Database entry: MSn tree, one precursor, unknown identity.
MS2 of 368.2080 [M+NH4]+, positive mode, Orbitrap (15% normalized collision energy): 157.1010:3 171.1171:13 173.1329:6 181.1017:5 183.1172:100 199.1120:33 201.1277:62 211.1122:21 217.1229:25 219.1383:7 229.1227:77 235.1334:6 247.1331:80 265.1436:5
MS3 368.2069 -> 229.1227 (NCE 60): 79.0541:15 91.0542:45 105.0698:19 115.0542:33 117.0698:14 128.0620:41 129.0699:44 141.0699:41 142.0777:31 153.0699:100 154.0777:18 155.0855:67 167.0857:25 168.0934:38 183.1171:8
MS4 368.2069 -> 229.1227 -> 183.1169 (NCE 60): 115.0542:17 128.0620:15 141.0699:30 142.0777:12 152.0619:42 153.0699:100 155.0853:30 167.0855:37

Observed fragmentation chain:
C19H30NO6+ -(C4H13NO4)-> C15H17O2+ -(CH2O2)-> C14H15+
1. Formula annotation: C19H26O6
2. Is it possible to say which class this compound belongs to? Prenol lipids / Terpene lactones
3. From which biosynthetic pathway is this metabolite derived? Terpenoids > Sesquiterpenoids
4. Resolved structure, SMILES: C=C(C)C(=O)OC1CC(CO)CCCC(CO)=CC2OC(=O)C(=C)C21
